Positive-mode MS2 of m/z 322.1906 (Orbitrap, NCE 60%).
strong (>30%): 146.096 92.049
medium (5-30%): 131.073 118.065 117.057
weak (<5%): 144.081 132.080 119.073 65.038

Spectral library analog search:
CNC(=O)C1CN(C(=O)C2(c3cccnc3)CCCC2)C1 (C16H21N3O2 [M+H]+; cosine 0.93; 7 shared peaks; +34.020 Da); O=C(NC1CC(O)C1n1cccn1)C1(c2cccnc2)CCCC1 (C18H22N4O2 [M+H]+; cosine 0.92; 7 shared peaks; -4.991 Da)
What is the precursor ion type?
[M+H]+
Neutral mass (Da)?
321.1841
What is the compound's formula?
C20H23N3O
For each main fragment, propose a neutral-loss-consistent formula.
146.096 C10H12N+; 118.065 C8H8N+; 92.049 C6H6N+
Sum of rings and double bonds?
11
Any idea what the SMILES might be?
NC1c2ccccc2CC1NC(=O)C1(c2cccnc2)CCCC1
